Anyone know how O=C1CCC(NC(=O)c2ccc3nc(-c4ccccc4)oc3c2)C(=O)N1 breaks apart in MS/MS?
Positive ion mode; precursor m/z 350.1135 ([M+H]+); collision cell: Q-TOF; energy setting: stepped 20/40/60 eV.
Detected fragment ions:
major: 222.056 / 350.116
moderate: 166.066 / 195.069 / 239.083 / 277.098
minor: 139.055 / 194.061 / 221.072 / 332.104
Ion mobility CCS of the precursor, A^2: 191.5
